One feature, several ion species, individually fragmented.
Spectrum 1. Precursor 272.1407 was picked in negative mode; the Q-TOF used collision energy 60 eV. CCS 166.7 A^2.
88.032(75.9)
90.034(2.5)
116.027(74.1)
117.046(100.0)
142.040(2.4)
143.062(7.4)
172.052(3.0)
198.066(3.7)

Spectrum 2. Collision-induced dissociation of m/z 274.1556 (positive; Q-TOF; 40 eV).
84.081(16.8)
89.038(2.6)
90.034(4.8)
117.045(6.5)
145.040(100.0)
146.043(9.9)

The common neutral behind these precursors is 273.1480 from 272.1407 as [M-H]-, 273.1483 from 274.1556 as [M+H]+.
Question: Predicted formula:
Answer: C15H19N3O2
Question: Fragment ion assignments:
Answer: from the [M-H]- precursor, 198.066 C11H8N3O-, 172.052 C9H6N3O-, 117.046 C7H5N2-
Question: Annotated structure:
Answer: CCOC1CCCN(C(=O)c2n[nH]c3ccccc23)C1
